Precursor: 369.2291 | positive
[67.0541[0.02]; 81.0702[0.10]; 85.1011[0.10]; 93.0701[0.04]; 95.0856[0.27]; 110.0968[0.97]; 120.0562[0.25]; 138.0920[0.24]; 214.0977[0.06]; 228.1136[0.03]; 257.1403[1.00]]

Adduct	[M+H]+
Candidate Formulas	C14H28N10S (-0.2 ppm), C18H29FN4O3 (-1.5 ppm), C21H28N4O2 (+1.6 ppm), C17H36O6S (-3.9 ppm), C19H38Cl2O2 (-8.3 ppm); 41 CHNOPSFCl formulas within 10 ppm
Formula	C21H28N4O2
Smiles	CC(C)C(C)CC(=O)N1CC2CCCC2(c2nc(-c3cccnc3)no2)C1
Instrument	Bruker timsTOF Pro 2
Collision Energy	40 eV
Ccs	193.7
